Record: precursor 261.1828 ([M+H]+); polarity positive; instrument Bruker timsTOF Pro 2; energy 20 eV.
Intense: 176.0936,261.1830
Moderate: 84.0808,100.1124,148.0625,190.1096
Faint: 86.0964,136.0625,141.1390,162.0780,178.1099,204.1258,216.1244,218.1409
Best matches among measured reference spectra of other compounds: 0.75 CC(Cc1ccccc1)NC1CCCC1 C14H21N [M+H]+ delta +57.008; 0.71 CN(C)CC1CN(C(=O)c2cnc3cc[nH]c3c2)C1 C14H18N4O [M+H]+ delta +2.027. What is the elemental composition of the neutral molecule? C13H20N6. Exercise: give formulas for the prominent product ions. 216.1244 C11H14N5+; 190.1096 C9H12N5+; 178.1099 C8H12N5+; 176.0936 C8H10N5+; 148.0625 C6H6N5+; 100.1124 C6H14N+; 86.0964 C5H12N+; 84.0808 C5H10N+. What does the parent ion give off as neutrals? C2H7N (dimethylamine or ethylamine) to 216.1244. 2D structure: N1(CC)CCCN(c2nccn3cnnc23)C(C)C1. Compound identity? 4-ethyl-2-methyl-1-{[1,2,4]triazolo[4,3-a]pyrazin-8-yl}-1,4-diazepane.
